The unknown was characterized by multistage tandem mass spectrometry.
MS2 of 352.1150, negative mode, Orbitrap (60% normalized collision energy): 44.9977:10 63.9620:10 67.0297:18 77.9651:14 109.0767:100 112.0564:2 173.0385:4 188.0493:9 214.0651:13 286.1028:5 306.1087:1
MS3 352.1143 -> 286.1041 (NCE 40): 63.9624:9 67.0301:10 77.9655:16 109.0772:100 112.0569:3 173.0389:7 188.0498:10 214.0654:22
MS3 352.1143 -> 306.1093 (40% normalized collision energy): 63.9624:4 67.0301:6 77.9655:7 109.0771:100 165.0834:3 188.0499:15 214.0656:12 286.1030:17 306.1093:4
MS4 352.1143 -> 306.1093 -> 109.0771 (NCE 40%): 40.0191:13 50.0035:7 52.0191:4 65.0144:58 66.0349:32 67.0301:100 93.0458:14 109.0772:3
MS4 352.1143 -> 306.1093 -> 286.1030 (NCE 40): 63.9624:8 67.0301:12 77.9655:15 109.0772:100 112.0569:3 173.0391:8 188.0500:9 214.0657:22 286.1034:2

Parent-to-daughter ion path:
C13H20F2N3O4S- -(CH2O2)-> C12H18F2N3O2S- -(C6H9F2NO2S)-> C6H9N2-
C13H20F2N3O4S- -(CH2O2)-> C12H18F2N3O2S- -(FH)-> C12H17FN3O2S-
{"adduct": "[M+HCOO]-", "formula": "C12H19F2N3O2S", "smiles": "CC(C)n1cc(S(=O)(=O)NC2CCC(F)(F)CC2)cn1"}
